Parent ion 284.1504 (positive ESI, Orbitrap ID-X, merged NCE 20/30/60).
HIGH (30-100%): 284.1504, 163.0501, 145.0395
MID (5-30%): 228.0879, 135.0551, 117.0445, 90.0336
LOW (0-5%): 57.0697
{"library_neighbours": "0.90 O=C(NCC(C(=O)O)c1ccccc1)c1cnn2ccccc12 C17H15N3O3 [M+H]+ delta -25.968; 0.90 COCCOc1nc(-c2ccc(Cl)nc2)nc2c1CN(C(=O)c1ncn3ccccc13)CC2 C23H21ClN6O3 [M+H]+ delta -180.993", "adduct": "[M+H]+", "candidate_formulas": "C15H17N5O (-0.7 ppm), C7H19ClFN9 (-1.7 ppm), C12H26FNOS2 (-3.0 ppm), C10H17F4N5 (+3.9 ppm), C12H23F2NO2S (+4.8 ppm); 9 CHNOPSFCl formulas within 5 ppm", "formula": "C15H17N5O", "smiles": "CC(C)Cn1cc(NC(=O)c2ncn3ccccc23)cn1"}
